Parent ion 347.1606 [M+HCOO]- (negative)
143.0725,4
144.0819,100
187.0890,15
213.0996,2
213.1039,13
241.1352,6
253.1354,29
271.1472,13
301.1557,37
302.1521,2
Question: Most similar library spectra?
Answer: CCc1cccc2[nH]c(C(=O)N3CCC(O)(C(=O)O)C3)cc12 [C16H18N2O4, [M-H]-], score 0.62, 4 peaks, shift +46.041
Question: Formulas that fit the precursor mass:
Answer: C17H22N2O3 (-2.1 ppm), C10H22N8OS (-4.4 ppm), C13H18N8O (+6.8 ppm), C18H20F2N2 (+9.7 ppm); 22 CHNOPSFCl formulas within 10 ppm
Question: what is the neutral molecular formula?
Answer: C17H22N2O3
Question: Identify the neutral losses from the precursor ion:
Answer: CH2O2 (formic acid from the adduct) to 301.1557
Question: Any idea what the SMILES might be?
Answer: OCC1(CO)CC(NC(=O)c2cc3c(C)c(C)ccc3[nH]2)C1
Question: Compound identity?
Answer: N-[3,3-bis(hydroxymethyl)cyclobutyl]-4,5-dimethyl-1H-indole-2-carboxamide
Question: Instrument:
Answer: Bruker timsTOF Pro 2
Question: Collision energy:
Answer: 40 eV
Question: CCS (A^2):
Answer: 186.5
